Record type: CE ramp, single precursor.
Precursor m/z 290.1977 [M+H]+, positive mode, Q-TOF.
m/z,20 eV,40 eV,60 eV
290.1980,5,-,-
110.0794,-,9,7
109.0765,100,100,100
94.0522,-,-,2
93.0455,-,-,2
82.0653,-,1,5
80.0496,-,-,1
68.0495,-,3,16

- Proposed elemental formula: C15H23N5O
- Assigned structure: c1(CN2CCCC(c3nnc(C)o3)C2C)cn(C)nc1C
